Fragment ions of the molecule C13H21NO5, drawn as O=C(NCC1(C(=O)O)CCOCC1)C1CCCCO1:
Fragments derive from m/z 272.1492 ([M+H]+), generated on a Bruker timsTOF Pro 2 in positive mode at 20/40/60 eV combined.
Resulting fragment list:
low abundance [<5%]: 130.0850 [C6H12NO2+], 272.1523 | less abundant [5-30%]: 67.0554 [C5H7+], 79.0555 [C6H7+], 84.0812 [C5H10N+], 96.0814 [C6H10N+], 114.0911 [C6H12NO+], 196.1333 [C11H18NO2+], 208.1333 [C12H18NO2+] | abundant [>30%]: 85.0652 [C5H9O+], 97.0656 [C6H9O+], 226.1437 [C12H20NO3+], 254.1390 [C13H20NO4+]
CCS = 237.7
